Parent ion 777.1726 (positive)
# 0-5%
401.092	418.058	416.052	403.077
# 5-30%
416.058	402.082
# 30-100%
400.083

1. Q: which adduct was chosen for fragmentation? [2M+Na]+
2. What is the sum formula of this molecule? C18H19NO6S
3. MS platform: Bruker timsTOF Pro 2
4. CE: 40 eV
5. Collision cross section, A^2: 245.0
